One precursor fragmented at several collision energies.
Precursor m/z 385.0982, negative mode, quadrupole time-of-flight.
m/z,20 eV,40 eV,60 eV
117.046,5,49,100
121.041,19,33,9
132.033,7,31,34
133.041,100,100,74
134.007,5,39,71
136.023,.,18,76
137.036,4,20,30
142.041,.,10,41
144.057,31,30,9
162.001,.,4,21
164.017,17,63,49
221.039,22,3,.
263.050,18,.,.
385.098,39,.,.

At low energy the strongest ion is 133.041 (C7H5N2O-), but at high energy 117.046 (C7H5N2-) outgrows it.
What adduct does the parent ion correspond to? [M-H]-
Determine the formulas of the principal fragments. 221.039 C10H9N2O2S-, 164.017 C8H6NOS-, 162.001 C8H4NOS-, 144.057 C8H6N3-, 137.036 C6H5N2O2-, 136.023 C7H6NS-, 134.007 C7H4NS-, 133.041 C7H5N2O-
Write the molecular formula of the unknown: C18H18N4O4S
Name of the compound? N-{2-[(2-nitrophenyl)amino]ethyl}-2-(3-oxo-3,4-dihydro-2H-1,4-benzothiazin-4-yl)acetamide
Proposed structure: c1cccc2c1N(CC(=O)NCCNc1ccccc1[N+](=O)[O-])C(=O)CS2
